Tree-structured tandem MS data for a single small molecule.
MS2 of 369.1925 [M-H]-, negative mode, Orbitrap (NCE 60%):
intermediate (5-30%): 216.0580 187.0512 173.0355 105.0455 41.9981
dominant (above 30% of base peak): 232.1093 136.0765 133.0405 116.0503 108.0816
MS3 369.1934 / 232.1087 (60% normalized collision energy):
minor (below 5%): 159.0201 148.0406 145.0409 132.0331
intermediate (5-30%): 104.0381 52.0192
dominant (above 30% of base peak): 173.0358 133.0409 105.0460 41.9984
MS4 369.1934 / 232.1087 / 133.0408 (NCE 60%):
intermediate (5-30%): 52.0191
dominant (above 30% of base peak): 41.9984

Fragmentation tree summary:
C20H25N4O3-, minus C8H11NO gives C12H14N3O2-, minus C5H9NO gives C7H5N2O-
{"formula": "C20H26N4O3", "smiles": "CC(C)c1cc(C(=O)Nc2ccc(NC(=O)CCN(C)C)cc2)cc(=O)[nH]1"}
